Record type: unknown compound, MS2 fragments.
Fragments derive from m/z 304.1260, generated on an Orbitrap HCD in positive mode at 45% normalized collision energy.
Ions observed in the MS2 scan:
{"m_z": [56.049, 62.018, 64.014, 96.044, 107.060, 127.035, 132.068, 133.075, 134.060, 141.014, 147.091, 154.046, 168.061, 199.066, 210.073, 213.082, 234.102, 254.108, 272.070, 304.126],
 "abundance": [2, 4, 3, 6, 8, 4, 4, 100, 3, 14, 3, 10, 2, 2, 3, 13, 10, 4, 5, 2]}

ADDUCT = [M+H]+
FORMULA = C16H15F2N3O
SMILES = c1ccc(F)c(C(=O)N(C)C2CN(c3ccccn3)C2)c1F
